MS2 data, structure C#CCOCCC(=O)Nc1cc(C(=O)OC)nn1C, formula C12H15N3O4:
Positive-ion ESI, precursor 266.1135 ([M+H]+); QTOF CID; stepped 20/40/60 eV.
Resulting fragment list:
1) m=234.088 h=100
2) m=150.031 h=49
3) m=124.051 h=29
4) m=162.067 h=17
5) m=134.072 h=8
6) m=178.062 h=8
7) m=180.078 h=8
8) m=150.067 h=6
9) m=136.051 h=6
10) m=132.045 h=5
11) m=81.009 h=5
12) m=206.057 h=3
